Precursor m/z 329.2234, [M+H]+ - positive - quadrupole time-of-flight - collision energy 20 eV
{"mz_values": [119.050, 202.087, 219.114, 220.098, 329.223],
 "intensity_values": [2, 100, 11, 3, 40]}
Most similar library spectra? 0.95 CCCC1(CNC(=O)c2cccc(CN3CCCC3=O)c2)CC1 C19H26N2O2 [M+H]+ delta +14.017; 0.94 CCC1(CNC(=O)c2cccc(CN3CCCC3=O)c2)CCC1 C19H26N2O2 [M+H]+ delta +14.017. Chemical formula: C20H28N2O2. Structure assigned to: 3-[(2-oxopyrrolidin-1-yl)methyl]-N-[(1-propylcyclobutyl)methyl]benzamide. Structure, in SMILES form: CCCC1(CNC(=O)c2cccc(CN3CCCC3=O)c2)CCC1.
